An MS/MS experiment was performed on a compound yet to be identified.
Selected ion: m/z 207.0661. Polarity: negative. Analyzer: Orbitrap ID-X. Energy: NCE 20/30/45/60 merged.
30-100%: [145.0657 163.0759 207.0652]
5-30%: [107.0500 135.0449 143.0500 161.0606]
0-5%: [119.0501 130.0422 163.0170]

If [M-H]- is correct, the neutral compound is 207.0661 + 1.0073 = 208.0734 Da.
Formula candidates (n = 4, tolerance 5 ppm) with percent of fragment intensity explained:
C9H14F2OS +0.2 ppm, 15%
C11H12O4 -0.9 ppm, 98%
C6H13ClN4O2 +3.2 ppm, 0%
C5H13N4O3P +4.1 ppm, 25%
Formula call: C11H12O4 | -0.9 ppm | RDBE 6
Fragment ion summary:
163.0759 C10H11O2-, loss of carbon dioxide (CO2)
161.0606 C10H9O2-, loss of formic acid (or H2O + CO) (CH2O2)
145.0657 C10H9O-, loss of CH2O3
143.0500 C10H7O-, loss of CH4O3
135.0449 C8H7O2-, loss of C3H4O2
130.0422 C9H6O-, loss of C2H5O3
107.0500 C7H7O-, loss of C4H4O3
Each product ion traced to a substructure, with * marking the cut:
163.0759 *c1ccc2c(c1O)CCCC2O
161.0606 *c1ccc2c(c1O)CCCC2O
Compound: O=C(O)c1ccc2c(c1O)CCCC2O; Formula: C11H12O4
